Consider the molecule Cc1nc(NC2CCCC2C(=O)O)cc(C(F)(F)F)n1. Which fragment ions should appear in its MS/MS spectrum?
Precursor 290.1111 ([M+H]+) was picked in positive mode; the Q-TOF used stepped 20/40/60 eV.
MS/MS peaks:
intense (over 30%): m/z 184.0325	204.0387 [C7H5F3N3O+]	290.1119 [C12H15F3N3O2+]
moderate (5 to 30%): m/z 93.0091	95.0496 [C6H7O+]	134.0357	158.0533	178.0593 [C6H7F3N3+]	244.1059 [C11H13F3N3+]	272.1014 [C12H13F3N3O+]
faint (up to 5%): m/z 137.0330	143.0060
CCS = 163.2
